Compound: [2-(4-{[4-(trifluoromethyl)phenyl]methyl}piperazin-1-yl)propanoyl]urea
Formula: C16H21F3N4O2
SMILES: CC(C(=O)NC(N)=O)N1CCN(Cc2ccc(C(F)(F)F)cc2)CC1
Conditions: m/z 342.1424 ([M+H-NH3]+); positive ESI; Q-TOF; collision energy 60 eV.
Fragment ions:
# Ion m/z	Rel. Int.	Annotation
70.065	0.05	C4H8N+
83.060	0.02	C4H7N2+
84.068	0.04	C4H8N2+
84.081	0.12	C5H10N+
97.076	0.10	C5H9N2+
109.045	0.41	C7H6F+
112.100	0.05	C6H12N2+
113.107	0.17	C6H13N2+
119.029	0.05	C8H4F+
139.033	0.03
139.037	0.04
159.042	1.00	C8H6F3+
CCS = 179.5
